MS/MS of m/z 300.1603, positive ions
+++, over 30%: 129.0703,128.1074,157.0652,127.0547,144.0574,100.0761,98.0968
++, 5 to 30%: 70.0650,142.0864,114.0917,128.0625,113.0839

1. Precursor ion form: [M+H]+
2. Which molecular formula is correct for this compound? C18H21NO3
3. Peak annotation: 157.0652 C11H9O+, 144.0574 C10H8O+, 129.0703 C10H9+, 128.1074 C7H14NO+, 127.0547 C10H7+
4. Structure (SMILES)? C1C(C)OC(C)CN1C(=O)COc1ccc2ccccc2c1
5. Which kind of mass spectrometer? Bruker timsTOF Pro 2
6. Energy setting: 40 eV
7. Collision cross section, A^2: 177.5
